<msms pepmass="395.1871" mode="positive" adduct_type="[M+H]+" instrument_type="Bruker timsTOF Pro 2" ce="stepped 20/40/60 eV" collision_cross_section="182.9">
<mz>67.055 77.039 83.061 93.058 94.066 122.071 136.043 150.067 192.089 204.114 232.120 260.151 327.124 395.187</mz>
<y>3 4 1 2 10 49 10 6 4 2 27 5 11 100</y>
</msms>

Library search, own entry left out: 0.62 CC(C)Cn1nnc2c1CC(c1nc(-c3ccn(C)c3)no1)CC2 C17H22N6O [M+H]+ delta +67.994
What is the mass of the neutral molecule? 394.1787
Q: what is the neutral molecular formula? C17H26N6O3S
Main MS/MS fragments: 327.124 C12H19N6O3S+; 260.151 C13H18N5O+; 232.120 C11H14N5O+; 192.089 C8H10N5O+; 150.067 C7H8N3O+; 136.043 C4H10NO2S+; 122.071 C6H8N3+
Substructures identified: sulfonamide
Connectivity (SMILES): CC(C)(NS(C)(=O)=O)c1noc(C2CCc3nnn(C4CCCC4)c3C2)n1
